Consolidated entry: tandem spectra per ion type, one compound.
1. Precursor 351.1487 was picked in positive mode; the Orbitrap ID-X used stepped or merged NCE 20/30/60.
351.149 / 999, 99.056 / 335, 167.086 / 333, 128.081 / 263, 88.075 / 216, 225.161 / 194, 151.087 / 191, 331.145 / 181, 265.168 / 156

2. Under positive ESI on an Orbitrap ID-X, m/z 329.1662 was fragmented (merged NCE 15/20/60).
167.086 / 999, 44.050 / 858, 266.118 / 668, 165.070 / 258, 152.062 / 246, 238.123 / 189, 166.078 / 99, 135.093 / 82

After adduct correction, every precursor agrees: 328.1595 from 351.1487 as [M+Na]+, 328.1589 from 329.1662 as [M+H]+.
- Suggest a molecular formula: C19H21FN2O2
- Formula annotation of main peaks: from the [M+H]+ precursor, 266.118 C17H16NO2+, 238.123 C16H16NO+, 167.086 C13H11+, 165.070 C13H9+, 44.050 C2H6N+
- Structural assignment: CC(NC(=O)C(c1ccccc1)c1ccccc1)C(=O)NCCF
